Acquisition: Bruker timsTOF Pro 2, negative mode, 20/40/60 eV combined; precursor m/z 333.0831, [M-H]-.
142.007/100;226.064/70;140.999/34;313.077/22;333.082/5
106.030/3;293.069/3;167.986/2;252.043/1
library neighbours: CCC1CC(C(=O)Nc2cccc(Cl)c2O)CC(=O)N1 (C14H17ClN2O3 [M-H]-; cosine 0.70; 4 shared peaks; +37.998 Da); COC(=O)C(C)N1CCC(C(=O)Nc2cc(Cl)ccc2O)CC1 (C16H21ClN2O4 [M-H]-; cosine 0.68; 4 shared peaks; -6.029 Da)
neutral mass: 334.0896
candidate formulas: C9H23ClN4O3S2 (+1.1 ppm), C14H17ClF2N2O3 (+2.4 ppm), C13H14F4N4S (+8.5 ppm); 90 CHNOPSFCl formulas within 10 ppm
formula: C14H17ClF2N2O3
rdbe: 6
groups: urea; benzene ring; aryl chloride
smiles: O=C(NCC(F)F)Nc1cc(Cl)ccc1OCC1CCOC1
name: 1-{5-chloro-2-[(oxolan-3-yl)methoxy]phenyl}-3-(2,2-difluoroethyl)urea
